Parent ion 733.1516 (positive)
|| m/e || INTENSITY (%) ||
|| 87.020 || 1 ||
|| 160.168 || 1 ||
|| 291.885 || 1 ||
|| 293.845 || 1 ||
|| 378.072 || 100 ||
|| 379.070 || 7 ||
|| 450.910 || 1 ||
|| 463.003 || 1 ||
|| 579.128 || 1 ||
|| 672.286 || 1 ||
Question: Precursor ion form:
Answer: [2M+Na]+
Question: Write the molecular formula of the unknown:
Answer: C12H16F3N3O4S
Question: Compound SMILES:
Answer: CC(C)n1cnc(S(=O)(=O)N2CC(C(=O)O)C(C(F)(F)F)C2)c1
Question: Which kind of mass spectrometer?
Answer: Bruker timsTOF Pro 2
Question: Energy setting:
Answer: 60 eV
Question: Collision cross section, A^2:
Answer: 251.4
